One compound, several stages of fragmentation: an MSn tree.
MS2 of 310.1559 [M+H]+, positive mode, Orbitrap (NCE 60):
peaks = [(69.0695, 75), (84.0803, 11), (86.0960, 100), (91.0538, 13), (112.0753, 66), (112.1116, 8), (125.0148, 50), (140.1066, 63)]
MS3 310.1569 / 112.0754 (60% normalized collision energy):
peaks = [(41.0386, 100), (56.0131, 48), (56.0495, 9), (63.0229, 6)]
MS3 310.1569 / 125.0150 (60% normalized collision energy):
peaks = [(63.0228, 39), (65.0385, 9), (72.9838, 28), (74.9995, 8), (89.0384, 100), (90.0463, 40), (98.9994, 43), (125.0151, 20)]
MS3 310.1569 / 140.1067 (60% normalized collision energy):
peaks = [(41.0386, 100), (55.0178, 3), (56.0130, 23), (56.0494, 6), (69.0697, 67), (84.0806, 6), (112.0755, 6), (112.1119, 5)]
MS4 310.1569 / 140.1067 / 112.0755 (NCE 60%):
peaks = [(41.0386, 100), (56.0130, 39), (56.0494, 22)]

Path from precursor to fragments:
C17H25ClNO2+, minus C11H15ClO gives C6H10NO+
C17H25ClNO2+, minus C10H19NO2 gives C7H6Cl+
C17H25ClNO2+, minus C9H11ClO gives C8H14NO+, minus C2H4 gives C6H10NO+
{"formula": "C17H24ClNO2", "smiles": "O=C(CCOCCCc1ccc(Cl)cc1)N1CCCCC1"}
